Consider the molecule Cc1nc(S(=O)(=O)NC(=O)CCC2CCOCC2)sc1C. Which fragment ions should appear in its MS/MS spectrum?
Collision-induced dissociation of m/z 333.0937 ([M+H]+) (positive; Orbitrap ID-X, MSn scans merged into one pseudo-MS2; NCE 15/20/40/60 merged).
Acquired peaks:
193.010 999
53.039 641
193.994 542
95.085 502
67.054 246
141.091 206
70.995 193
123.080 116
